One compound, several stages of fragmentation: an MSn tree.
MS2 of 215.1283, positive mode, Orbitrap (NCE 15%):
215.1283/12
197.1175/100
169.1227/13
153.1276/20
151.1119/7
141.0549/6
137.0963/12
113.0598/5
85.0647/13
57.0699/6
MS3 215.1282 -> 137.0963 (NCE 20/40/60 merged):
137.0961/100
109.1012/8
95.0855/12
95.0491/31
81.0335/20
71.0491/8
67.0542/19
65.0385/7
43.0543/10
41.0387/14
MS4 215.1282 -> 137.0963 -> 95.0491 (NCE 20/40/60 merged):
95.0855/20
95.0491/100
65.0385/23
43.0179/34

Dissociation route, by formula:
C11H19O4+ -(C2H6O3)-> C9H13O+ -(C3H6)-> C6H7O+
Adduct: [M+H]+
Formula: C11H18O4
Np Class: Polyketides > Cyclic polyketides > 2-pyrone derivatives
Smiles: CCCCC(O)C1CC(OC)=CC(=O)O1
Name: Pestalotin
